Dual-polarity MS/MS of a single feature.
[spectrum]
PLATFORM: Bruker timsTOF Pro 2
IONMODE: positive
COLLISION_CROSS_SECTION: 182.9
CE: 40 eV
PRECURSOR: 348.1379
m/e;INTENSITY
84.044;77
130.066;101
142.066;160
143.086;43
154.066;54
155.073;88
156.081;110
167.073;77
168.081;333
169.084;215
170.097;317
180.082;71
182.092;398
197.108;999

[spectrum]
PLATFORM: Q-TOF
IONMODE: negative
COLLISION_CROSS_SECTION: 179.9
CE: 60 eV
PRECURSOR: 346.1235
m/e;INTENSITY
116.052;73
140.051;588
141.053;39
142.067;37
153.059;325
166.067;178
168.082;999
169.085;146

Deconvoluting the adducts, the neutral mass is 347.1306 from 348.1379 as [M+H]+, 347.1308 from 346.1235 as [M-H]-.
- Which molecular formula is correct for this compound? C17H21N3O3S
- Propose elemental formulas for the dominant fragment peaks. from the [M-H]- precursor, 168.082 C12H10N-, 166.067 C12H8N-, 142.067 C10H8N-, 140.051 C10H6N-, 116.052 C8H6N-
- Elucidated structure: O=S(=O)(N1CC=C(c2c[nH]c3ccccc23)CC1)N1CCOCC1
